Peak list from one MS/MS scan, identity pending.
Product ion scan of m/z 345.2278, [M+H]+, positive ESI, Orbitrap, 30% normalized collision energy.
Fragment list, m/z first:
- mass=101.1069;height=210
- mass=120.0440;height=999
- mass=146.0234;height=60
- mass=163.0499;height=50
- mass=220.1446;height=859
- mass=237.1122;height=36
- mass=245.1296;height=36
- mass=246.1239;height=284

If [M+H]+ is correct, the neutral compound is 345.2278 - 1.0073 = 344.2205 Da.
Got 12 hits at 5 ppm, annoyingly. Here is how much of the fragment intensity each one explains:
C9H26F2N10O2 -0.9 ppm, 53%
C19H28N4O2 -2.0 ppm, 97%
C10H30FN8O2P -2.4 ppm, 53%
C12H25FN10O +2.4 ppm, 82%
C11H30ClFN8O -2.9 ppm, 56%
Peak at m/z 246.1239: consistent with C13H16N3O2+ from C19H28N4O2, impossible for C12H25FN10O.
Top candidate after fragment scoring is C19H28N4O2 at -2.0 ppm with RDBE 8.
Interpreting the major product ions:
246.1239 C13H16N3O2+, loss of C6H13N
220.1446 C12H18N3O+, loss of C7H11NO
146.0234 C8H4NO2+, loss of C11H25N3
120.0440 C7H6NO+, loss of C12H23N3O
101.1069 C5H13N2+, loss of C14H16N2O2
We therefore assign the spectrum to CN1CCN(C(=O)c2ccccc2NC(=O)NC2CCCCC2)CC1, a compound of formula C19H28N4O2.
